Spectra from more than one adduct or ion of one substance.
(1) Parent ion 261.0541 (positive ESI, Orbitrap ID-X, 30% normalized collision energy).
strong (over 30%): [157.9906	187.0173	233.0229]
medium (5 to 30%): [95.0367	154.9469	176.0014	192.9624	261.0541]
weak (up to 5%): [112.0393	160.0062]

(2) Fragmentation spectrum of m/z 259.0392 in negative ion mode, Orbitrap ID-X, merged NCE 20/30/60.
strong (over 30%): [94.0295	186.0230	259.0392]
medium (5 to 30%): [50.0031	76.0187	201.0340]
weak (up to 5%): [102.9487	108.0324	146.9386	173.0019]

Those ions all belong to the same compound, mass 260.0468 from 261.0541 as [M+H]+, 260.0465 from 259.0392 as [M-H]-.
Elemental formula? C9H12N2O5S. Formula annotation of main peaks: from the [M+H]+ precursor, 233.0229 C7H9N2O5S+, 187.0173 C6H7N2O3S+, 160.0062 C5H6NO3S+, 157.9906 C5H4NO3S+, 95.0367 C5H5NO+. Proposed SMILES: CCOc1ccc(S(=O)(=O)NCC(=O)O)cn1.
